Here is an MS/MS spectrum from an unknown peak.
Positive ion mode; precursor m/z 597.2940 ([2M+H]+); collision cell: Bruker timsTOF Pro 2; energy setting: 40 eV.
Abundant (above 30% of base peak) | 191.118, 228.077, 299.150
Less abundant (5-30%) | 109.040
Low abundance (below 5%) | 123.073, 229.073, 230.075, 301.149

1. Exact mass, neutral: 298.1430
2. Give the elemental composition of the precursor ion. C32H37N8O4+
3. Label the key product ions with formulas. 299.150 C16H19N4O2+, 228.077 C12H10N3O2+, 191.118 C11H15N2O+, 109.040 C5H5N2O+
4. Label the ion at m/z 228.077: C12H10N3O2+
5. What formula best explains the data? C16H18N4O2
6. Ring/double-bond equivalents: 10
7. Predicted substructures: amide, benzene ring, pyrrolidine, pyrazole
8. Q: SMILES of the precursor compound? Cc1cc(C(=O)Nc2cccc(C(=O)N3CCCC3)c2)[nH]n1
9. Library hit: 3-methyl-N-[3-(pyrrolidine-1-carbonyl)phenyl]-1H-pyrazole-5-carboxamide
